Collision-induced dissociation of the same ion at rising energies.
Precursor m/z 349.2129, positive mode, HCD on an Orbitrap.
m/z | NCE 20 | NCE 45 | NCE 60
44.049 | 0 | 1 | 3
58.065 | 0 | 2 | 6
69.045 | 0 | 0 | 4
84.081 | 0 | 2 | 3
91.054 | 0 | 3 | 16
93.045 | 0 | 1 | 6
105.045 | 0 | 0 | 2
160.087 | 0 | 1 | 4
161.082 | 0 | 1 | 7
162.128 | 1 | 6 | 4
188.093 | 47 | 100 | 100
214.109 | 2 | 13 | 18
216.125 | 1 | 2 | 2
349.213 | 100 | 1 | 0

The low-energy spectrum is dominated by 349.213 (C20H25N6+), the high-energy spectrum by 188.093 (C9H10N5+).
Adduct: [M+H]+
Formula: C20H24N6
Smiles: c1ccc(CCCN2CCN(c3cc(-n4cccn4)ncn3)CC2)cc1
